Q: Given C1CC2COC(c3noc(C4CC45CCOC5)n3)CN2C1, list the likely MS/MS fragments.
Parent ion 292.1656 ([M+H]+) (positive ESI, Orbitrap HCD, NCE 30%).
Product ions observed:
peak_mz | 126.0913 | 222.1240 | 292.1660 | 168.1133 | 96.0807 | 83.0490 | 98.0963 | 151.0866 | 55.0178 | 112.0759 | 71.0603 | 142.0866
Relative intensity | 1.00 | 0.97 | 0.54 | 0.37 | 0.27 | 0.13 | 0.11 | 0.09 | 0.04 | 0.04 | 0.03 | 0.03
